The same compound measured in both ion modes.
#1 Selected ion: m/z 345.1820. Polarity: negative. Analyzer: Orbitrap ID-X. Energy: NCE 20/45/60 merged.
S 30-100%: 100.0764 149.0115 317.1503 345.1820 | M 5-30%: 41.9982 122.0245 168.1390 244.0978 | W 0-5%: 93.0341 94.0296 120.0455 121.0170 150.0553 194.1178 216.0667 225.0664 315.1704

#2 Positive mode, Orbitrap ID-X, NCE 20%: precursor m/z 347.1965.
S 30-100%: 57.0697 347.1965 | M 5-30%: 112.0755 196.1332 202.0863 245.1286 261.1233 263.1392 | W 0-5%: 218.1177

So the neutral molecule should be 346.1893 from 345.1820 as [M-H]-; 346.1892 from 347.1965 as [M+H]+.
1. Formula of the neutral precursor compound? C19H26N2O4
2. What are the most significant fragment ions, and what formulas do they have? from the [M+H]+ precursor, 245.1286 C14H17N2O2+; 202.0863 C12H12NO2+; 196.1332 C11H18NO2+; 112.0755 C6H10NO+; 57.0697 C4H9+
3. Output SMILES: CC(C)(C)C(=O)N1CCC(C(=O)Nc2ccc3c(c2)OCCO3)CC1
